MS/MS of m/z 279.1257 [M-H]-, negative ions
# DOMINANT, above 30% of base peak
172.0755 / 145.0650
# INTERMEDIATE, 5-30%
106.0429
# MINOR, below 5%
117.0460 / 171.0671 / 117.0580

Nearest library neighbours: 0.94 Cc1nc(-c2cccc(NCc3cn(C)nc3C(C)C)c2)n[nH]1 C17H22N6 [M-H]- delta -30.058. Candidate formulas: C16H16N4O (+2.0 ppm), C16H24S2 (+3.7 ppm), C14H21N2O2P (-3.9 ppm), C8H20N6O3S (+4.3 ppm), C11H22FN2O3P (-8.0 ppm); 19 CHNOPSFCl formulas within 10 ppm. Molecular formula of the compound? C16H16N4O. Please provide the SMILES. Cc1nc(-c2cccc(NCc3cccc(O)c3)c2)n[nH]1. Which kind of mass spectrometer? Bruker timsTOF Pro 2. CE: 40 eV. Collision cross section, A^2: 163.9.
